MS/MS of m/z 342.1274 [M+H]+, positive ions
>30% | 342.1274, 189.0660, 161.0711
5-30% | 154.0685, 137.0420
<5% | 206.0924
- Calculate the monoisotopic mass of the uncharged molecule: 341.1198
- Elemental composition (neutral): C18H19N3O2S
- Formula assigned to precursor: C18H20N3O2S+
- Identify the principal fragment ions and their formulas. 189.0660 C10H9N2O2+, 161.0711 C9H9N2O+, 154.0685 C8H12NS+, 137.0420 C8H9S+
- Write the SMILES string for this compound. Cn1c(=O)n(CC(=O)N2CCCC2c2ccsc2)c2ccccc21
- Instrument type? Orbitrap ID-X
- Collision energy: NCE 15%
